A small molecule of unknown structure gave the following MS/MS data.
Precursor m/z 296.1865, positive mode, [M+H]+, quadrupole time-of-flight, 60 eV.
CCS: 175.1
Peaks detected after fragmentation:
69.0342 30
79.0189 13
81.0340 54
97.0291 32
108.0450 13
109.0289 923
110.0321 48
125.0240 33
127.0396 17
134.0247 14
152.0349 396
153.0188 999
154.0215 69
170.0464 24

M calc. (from [M+H]+): 296.1865 - 1.0073 = 295.1792 Da
Considering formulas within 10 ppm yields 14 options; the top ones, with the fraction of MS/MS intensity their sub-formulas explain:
C9H25N7O2S +0.6 ppm, 55%
C16H25NO4 +2.9 ppm, 95%
C14H27F2NOS +3.7 ppm, 56%
C11H26ClN5O2 +5.8 ppm, 54%
m/z 109.0289 cannot arise from C14H27F2NOS, but from C16H25NO4 it is readily C6H5O2+.
C16H25NO4 accounts for the largest share of fragment intensity and is selected (+2.9 ppm, RDBE 5).
Can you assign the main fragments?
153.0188 C7H5O4+, loss of C9H21N
152.0349 C7H6NO3+, loss of C9H20O
125.0240 C6H5O3+, loss of C10H21NO
109.0289 C6H5O2+, loss of C10H21NO2
97.0291 C5H5O2+, loss of C11H21NO2
81.0340 C5H5O+, loss of C11H21NO3
Fragment-to-structure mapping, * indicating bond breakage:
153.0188 *C(=O)c1cc(C)c(C(=O)O)o1
125.0240 *c1cc(C)c(C(=O)O)o1
81.0340 *c1cc(C)c(*)o1
The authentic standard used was 5-[(2,2-dimethylpropyl)(2-methylpropyl)carbamoyl]-3-methylfuran-2-carboxylic acid, C16H25NO4, SMILES CC(C)CN(CC(C)(C)C)C(=O)c1cc(C)c(C(=O)O)o1.
